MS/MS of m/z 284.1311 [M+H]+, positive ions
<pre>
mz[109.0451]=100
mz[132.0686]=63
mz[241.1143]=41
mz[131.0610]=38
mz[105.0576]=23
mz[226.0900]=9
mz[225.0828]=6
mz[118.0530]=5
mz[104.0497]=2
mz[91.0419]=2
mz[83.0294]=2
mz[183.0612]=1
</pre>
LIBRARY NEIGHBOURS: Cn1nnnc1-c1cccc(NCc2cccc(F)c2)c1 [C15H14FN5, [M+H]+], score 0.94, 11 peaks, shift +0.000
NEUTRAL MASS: 283.1233
CANDIDATE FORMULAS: C9H22ClN5OS (+1.6 ppm), C15H14FN5 (+1.8 ppm), C14H19ClFN3 (-4.7 ppm), C14H18FNO4 (+6.5 ppm), C12H20F3NOS (+7.3 ppm); 20 CHNOPSFCl formulas within 10 ppm
FORMULA: C15H14FN5
SMILES: Cn1nnnc1-c1cccc(NCc2ccccc2F)c1
INSTRUMENT: Bruker timsTOF Pro 2
COLLISION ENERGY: 40 eV
CCS: 162.6
